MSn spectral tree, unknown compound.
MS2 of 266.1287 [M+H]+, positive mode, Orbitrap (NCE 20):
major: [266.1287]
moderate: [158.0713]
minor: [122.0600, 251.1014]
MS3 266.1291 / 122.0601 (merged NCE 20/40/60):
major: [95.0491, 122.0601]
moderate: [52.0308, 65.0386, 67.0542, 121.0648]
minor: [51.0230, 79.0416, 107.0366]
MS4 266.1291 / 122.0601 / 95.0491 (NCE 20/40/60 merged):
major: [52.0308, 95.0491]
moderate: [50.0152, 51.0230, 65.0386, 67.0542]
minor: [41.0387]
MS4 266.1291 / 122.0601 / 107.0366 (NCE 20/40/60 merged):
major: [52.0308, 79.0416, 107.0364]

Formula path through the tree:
C16H16N3O+, minus C9H8N2 gives C7H8NO+, minus CHN gives C6H7O+
C16H16N3O+, minus C9H8N2 gives C7H8NO+, minus CH3 gives C6H5NO+
FORMULA: C16H15N3O
SMILES: COc1ccc(Nc2ccn(-c3ccccc3)n2)cc1
